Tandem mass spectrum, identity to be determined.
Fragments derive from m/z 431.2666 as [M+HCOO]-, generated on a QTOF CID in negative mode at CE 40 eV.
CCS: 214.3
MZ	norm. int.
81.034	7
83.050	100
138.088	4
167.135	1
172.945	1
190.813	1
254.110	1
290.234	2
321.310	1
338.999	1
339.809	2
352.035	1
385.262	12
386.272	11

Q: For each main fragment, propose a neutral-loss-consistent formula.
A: 386.272 C22H34N4O2-, 385.262 C22H33N4O2-, 83.050 C5H7O-, 81.034 C5H5O-
Q: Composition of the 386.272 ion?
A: C22H34N4O2-
Q: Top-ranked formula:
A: C22H34N4O2
Q: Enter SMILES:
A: CC1(C)CN(C(=O)NCC2CCN(c3ccncc3)CC2)CC2(CCCC2)O1
